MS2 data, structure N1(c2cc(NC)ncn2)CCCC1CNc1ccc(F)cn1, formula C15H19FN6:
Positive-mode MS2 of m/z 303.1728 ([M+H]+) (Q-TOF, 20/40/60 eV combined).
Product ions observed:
5-30% | 81.0456; 137.0829; 149.0851; 163.0986
>30% | 191.1298; 303.1736
